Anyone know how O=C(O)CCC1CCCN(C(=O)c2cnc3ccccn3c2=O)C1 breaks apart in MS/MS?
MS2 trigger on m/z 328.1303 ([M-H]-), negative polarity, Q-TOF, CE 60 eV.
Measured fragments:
117.0463, 1000 = C7H5N2-
93.0454, 538
117.0345, 189
144.0351, 186 = C8H4N2O-
131.0383, 135
108.0534, 104
